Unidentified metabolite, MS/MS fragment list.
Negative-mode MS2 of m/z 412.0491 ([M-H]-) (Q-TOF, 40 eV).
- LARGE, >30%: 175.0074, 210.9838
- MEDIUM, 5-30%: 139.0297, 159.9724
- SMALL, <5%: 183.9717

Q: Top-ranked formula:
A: C18H13Cl2N7O
Q: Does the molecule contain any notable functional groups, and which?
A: amide, benzene ring, pyrazole, aryl chloride
Q: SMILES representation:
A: O=C(NC(c1ccccc1)c1nn[nH]n1)c1ccn(-c2ccc(Cl)cc2Cl)n1
